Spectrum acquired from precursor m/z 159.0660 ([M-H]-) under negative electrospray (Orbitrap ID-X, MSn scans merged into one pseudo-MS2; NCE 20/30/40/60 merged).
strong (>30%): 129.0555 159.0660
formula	C7H12O4
precursor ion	C7H11O4-
fragments	129.0555 C6H9O3-
smiles	C1COCCC1(CO)C(=O)O
